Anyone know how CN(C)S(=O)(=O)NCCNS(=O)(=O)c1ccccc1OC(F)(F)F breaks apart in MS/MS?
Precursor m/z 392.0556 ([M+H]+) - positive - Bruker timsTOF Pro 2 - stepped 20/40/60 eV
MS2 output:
msms <- data.frame(x = c(92.021, 95.030, 108.012, 111.024, 115.002, 151.054, 208.988, 224.983, 238.015, 268.026, 392.056),
  h = c(119, 484, 565, 139, 201, 162, 652, 488, 305, 117, 1000),
  ion = c(NA, NA, "C2H6NO2S+", NA, NA, "C4H11N2O2S+", NA, "C7H4F3O3S+", NA, "C9H9F3NO3S+", "C11H17F3N3O5S2+"))
CCS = 172.9
